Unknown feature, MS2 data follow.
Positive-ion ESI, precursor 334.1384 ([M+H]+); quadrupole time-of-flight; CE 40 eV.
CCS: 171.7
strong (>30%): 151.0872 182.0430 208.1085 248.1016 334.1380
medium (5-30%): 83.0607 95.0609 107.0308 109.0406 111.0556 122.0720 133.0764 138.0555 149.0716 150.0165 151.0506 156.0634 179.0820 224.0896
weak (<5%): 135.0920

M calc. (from [M+H]+): 334.1384 - 1.0073 = 333.1311 Da
formula_candidates=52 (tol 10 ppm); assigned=C14H18F3N3O3; error=+3.3 ppm; rdbe=6
My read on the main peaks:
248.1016 C10H13F3N3O+, loss of C4H6O2
208.1085 C10H14N3O2+, loss of C4H5F3O
182.0430 C6H7F3NO2+, loss of C8H12N2O
179.0820 C9H11N2O2+, loss of C5H8F3NO
150.0165 C5H3F3NO+, loss of C9H16N2O2
107.0308 C4H5F2O+, loss of C10H14FN3O2
95.0609 C5H7N2+, loss of C9H12F3NO3
Rough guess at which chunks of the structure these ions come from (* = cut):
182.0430 *C(=O)N1CC(OC)(C(F)(F)F)C1
179.0820 *C(=O)C1CCOC1c1ccnn1C
150.0165 *C(=O)N1CC(*)(C(F)(F)F)C1
95.0609 *C(*)c1ccnn1C
Formula C14H18F3N3O3 - structure COC1(C(F)(F)F)CN(C(=O)C2CCOC2c2ccnn2C)C1.
